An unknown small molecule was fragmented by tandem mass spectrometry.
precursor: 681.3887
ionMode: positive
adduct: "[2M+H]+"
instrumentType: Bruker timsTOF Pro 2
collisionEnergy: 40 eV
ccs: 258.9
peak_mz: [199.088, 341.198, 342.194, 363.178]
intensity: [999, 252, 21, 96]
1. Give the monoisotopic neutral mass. 340.1899
2. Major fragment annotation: 341.198 C19H25N4O2+, 199.088 C12H11N2O+
3. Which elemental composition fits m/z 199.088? C12H11N2O+
4. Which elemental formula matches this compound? C19H24N4O2
5. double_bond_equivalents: 10
6. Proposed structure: Cc1c(C(=O)NC2CCC(=O)NC2(C)C)cnn1Cc1ccccc1
